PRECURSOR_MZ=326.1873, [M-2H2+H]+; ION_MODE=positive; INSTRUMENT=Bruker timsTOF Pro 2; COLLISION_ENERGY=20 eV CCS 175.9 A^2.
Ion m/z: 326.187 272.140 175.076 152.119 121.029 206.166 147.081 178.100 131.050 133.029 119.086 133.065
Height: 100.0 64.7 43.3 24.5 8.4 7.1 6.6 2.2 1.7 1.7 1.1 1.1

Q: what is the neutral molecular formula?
C19H27N3O2
SMILES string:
C1CC(=O)N(CC(NC(=O)N2CCCC(C)C2)c2ccccc2)C1
